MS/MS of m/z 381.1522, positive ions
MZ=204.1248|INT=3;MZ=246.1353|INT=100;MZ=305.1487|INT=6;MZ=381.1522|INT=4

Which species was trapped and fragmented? [M+H]+. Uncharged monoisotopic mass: 380.1444. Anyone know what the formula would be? C15H20N6O6. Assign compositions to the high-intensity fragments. 305.1487 C14H19N5O3+; 246.1353 C12H16N5O+; 204.1248 C10H14N5+. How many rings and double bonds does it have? 9. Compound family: Purine nucleosides. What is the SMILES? O=[N+]([O-])OCC1OC(n2cnc3c(NC4CCCC4)ncnc32)C(O)C1O. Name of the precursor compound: Trabodenoson. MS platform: Orbitrap ID-X. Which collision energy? NCE 15.
